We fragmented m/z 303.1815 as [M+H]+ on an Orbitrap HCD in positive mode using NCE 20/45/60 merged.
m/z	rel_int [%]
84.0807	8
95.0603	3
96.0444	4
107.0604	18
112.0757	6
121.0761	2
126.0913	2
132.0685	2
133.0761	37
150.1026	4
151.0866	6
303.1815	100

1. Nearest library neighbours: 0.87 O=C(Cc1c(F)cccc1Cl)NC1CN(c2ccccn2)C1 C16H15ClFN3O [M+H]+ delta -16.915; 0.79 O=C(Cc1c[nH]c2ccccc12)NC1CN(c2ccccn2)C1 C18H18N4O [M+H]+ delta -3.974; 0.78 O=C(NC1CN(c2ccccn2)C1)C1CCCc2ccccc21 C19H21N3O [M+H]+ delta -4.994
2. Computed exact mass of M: 302.1743
3. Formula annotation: C16H22N4O2
4. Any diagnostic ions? 84.0807 = tetrahydropyridinium (piperidine type)
5. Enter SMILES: CC(=O)N1CCC(C(=O)NC2CN(c3ccccn3)C2)CC1
